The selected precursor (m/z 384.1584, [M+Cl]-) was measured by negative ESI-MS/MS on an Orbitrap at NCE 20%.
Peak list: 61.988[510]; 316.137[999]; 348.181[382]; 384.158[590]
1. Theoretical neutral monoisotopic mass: 349.1903
2. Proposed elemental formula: C20H23N5O
3. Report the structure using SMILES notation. CCC(C(=O)NCCNc1ccc(-n2cccc2)nn1)c1ccccc1
